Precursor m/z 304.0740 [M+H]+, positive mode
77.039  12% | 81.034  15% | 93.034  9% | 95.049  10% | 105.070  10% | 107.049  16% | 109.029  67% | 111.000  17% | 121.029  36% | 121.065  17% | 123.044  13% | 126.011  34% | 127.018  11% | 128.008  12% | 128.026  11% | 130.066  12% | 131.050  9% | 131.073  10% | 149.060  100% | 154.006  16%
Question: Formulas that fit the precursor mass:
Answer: C10H17F3NO2PS (-0.8 ppm), C16H14ClNO3 (+1.7 ppm), C12H12F3N3OS (+4.6 ppm); 56 CHNOPSFCl formulas within 10 ppm
Question: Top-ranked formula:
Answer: C16H14ClNO3
Question: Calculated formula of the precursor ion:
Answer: C16H15ClNO3+
Question: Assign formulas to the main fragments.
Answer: 154.006 C7H5ClNO+, 149.060 C9H9O2+, 126.011 C6H5ClN+, 121.065 C8H9O+, 121.029 C7H5O2+, 111.000 C6H4Cl+, 109.029 C6H5O2+, 107.049 C7H7O+
Question: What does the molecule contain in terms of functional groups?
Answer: amide; benzene ring; aryl chloride
Question: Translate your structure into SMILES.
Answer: CC1Oc2ccccc2OC1C(=O)Nc1cccc(Cl)c1
Question: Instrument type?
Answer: Bruker timsTOF Pro 2
Question: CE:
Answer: 40 eV
Question: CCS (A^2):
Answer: 168.1
